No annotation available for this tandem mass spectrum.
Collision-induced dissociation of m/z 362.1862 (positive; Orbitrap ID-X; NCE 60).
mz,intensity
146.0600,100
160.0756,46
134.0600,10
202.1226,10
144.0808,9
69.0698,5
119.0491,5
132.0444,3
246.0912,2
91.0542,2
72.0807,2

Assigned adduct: [M+H]+. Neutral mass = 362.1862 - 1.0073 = 361.1789 Da.
Even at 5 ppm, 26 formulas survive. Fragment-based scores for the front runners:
C22H23N3O2 -0.3 ppm, 100%
C12H21F2N9O2 +0.8 ppm, 100%
C15H20FN9O +4.0 ppm, 100%
Parsimony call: C22H23N3O2 (-0.3 ppm, RDBE 13) beats C12H21F2N9O2, which covers the fragments equally but needs more heteroatom kinds.
Diagnostic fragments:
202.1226 C13H16NO+, loss of C9H8N2O
160.0756 C10H10NO+, loss of C12H14N2O
146.0600 C9H8NO+, loss of C13H16N2O
144.0808 C10H10N+, loss of C12H14N2O2
134.0600 C8H8NO+, loss of C14H16N2O
119.0491 C8H7O+, loss of C14H17N3O
69.0698 C5H9+, loss of C17H15N3O2
Note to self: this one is CC(C)CC(C(=O)Nc1cccc2[nH]ccc12)N1Cc2ccccc2C1=O, C22H23N3O2.
